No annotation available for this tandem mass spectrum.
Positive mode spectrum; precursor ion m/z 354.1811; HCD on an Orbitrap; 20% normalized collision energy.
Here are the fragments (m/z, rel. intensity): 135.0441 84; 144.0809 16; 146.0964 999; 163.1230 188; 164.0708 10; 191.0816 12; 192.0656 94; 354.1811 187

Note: [M+H]+ assumed; M = 354.1811 - 1.0073 = 353.1738 Da.
Mass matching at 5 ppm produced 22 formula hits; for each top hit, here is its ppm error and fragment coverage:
C20H23N3O3 -0.3 ppm, 100%
C14H24N7O2P +2.6 ppm, 93%
C17H24FN3O4 -3.6 ppm, 100%
C13H20FN9O2 +4.0 ppm, 93%
Result: C20H23N3O3 (-0.3 ppm, RDBE 11). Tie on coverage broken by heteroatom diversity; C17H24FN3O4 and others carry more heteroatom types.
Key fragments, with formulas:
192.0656 C10H10NO3+, loss of C10H14N2
163.1230 C10H15N2+, loss of C10H9NO3
146.0964 C10H12N+, loss of C10H12N2O3
135.0441 C8H7O2+, loss of C12H17N3O; methylenedioxybenzyl or methoxybenzoyl
So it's COc1ccccc1C(=O)NCC(=O)NC1CN(C)Cc2ccccc21, which fits C20H23N3O3.
